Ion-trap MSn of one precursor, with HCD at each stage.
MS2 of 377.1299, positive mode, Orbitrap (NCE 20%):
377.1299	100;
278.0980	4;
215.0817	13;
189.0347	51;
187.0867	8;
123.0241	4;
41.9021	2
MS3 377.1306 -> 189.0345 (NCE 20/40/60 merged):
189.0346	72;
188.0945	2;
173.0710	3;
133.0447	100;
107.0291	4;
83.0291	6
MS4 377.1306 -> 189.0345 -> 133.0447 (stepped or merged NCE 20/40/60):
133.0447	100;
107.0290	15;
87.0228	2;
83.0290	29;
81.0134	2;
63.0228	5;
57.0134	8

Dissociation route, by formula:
C22H18FN2O3+ -(C11H12N2O)-> C11H6FO2+ -(C2O2)-> C9H6F+
Question: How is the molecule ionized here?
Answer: [M+H]+
Question: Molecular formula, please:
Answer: C22H17FN2O3
Question: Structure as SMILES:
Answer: CN(Cc1cc(=O)[nH]c2ccccc12)C(=O)c1ccc(-c2ccc(F)cc2)o1
